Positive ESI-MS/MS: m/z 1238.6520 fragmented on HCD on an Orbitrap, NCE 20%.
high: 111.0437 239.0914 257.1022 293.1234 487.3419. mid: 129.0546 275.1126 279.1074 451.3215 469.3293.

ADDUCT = [M+NH4]+
FORMULA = C59H96O26
SMILES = CC1OC(OC2C(O)COC(OC3C(C)OC(OC4C(OC(=O)C56CCC(C)(C)CC5C5=CCC7C8(C)CC(O)C(OC9OC(C)C(O)C(O)C9O)C(C)(CO)C8CCC7(C)C5(C)CC6O)OC(C)C(O)C4O)C(O)C3O)C2O)C(O)C(O)C1O
